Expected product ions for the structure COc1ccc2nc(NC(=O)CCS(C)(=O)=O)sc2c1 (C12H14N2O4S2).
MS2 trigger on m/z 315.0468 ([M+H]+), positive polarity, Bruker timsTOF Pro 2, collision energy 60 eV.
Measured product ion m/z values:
ion 96.0033: 3
ion 111.0142: 8
ion 138.0250: 47
ion 150.0251: 7
ion 154.0322: 2
ion 165.0123: 3
ion 166.0198: 100
ion 181.0436: 41
CCS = 166.2
